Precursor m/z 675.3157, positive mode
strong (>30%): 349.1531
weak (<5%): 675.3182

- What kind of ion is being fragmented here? [2M+Na]+
- Anyone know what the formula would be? C19H22N2O3
- Fragment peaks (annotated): 349.1531 C19H22N2NaO3+
- Instrument: Bruker timsTOF Pro 2
- Which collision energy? 20 eV
- Collision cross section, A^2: 258.7
